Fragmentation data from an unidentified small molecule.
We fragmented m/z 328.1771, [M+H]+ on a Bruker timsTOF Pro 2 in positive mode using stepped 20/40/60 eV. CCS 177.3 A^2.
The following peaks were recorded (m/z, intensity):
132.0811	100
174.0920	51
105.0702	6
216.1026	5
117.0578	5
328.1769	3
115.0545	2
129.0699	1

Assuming [M+H]+, what neutral mass results? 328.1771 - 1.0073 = 327.1698 Da.
Formula: C17H21N5O2, +0.9 ppm, RDBE 10 (one of 29 candidates at 10 ppm).
Main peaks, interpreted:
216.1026 C13H14NO2+, loss of C4H8N4
174.0920 C11H12NO+, loss of C6H10N4O
132.0811 C9H10N+, loss of C8H12N4O2
117.0578 C8H7N+, loss of C9H15N4O2
105.0702 C8H9+, loss of C9H13N5O2
Putative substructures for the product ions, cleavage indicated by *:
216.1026 *C(=O)CC1c2ccccc2CCN1C(C)=O
174.0920 *C1c2ccccc2CCN1C(C)=O
132.0811 *C1c2ccccc2CCN1*
105.0702 *CCc1ccccc1*
Formula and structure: C17H21N5O2; CC(=O)N1CCc2ccccc2C1CC(=O)NCc1cnnn1C
